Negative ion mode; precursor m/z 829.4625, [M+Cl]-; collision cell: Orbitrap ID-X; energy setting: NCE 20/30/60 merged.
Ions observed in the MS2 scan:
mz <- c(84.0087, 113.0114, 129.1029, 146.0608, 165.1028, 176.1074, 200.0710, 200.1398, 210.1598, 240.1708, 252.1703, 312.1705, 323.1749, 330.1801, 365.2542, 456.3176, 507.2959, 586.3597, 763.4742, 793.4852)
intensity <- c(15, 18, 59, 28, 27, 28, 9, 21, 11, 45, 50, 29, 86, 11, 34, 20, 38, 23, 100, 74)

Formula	C43H66N6O8
Smiles	CCN(CC)CCCCC(NC(=O)C(CC(C)C)NC(=O)C(C)NC(=O)C(Cc1ccccc1)NC(=O)c1ccc(C(C)(C)C)cc1)C(=O)NC(CO)C(=O)OC
